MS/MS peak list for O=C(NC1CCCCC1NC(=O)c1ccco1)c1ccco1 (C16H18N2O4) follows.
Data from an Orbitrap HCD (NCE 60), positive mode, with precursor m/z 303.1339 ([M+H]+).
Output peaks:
+++ (> 30 %) | 95.0124 [C5H3O2+], 112.0390 [C5H6NO2+]
++ (5–30 %) | 81.0695 [C6H9+], 229.0949
+ (≤ 5 %) | 55.0542 [C4H7+], 67.0540 [C5H7+], 69.0332 [C4H5O+], 79.0538 [C6H7+], 98.0961 [C6H12N+], 191.1178 [C11H15N2O+], 257.0897
